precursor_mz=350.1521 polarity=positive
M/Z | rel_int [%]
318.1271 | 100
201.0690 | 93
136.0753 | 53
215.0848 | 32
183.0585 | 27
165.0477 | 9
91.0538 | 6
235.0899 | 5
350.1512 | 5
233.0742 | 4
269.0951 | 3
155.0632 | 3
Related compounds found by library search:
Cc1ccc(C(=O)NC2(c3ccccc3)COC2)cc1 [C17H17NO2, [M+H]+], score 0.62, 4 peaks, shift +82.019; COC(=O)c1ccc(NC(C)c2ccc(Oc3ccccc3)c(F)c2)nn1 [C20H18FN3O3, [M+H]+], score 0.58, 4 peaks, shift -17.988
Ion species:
[M+H]+
Formula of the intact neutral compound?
C17H23N3O3S
What's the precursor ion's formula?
C17H24N3O3S+
Product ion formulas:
318.1271 C16H20N3O2S+, 201.0690 C8H13N2O2S+, 136.0753 C8H10NO+
Which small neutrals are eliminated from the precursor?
CH4O (methanol) to 318.1271
Hydrogen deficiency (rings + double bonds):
8
Q: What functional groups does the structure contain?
ester; amide; methoxy; thiazole
Which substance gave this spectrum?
methyl 5-isobutyl-2-{[4-(1H-pyrrol-1-yl)butanoyl]amino}-1,3-thiazole-4-carboxylate
Best-matching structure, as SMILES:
COC(=O)c1nc(NC(=O)CCCn2cccc2)sc1CC(C)C
MS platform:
Orbitrap ID-X
CE:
NCE 30%
